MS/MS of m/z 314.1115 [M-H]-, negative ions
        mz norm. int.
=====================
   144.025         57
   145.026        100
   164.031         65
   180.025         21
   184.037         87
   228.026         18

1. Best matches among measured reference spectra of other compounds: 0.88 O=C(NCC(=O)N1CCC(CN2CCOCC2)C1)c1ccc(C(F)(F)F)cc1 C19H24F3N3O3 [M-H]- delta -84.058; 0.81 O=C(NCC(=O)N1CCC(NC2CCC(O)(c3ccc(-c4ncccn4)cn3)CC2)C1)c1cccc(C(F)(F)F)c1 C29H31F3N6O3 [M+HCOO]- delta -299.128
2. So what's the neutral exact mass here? 315.1195
3. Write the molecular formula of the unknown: C14H16F3N3O2
4. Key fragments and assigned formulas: 184.037 C9H5F3N-, 164.031 C9H4F2N-, 145.026 C7H4F3-
5. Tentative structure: NC1CCN(C(=O)CNC(=O)c2cccc(C(F)(F)F)c2)C1
6. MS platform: Orbitrap ID-X
7. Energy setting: 60% (normalized)
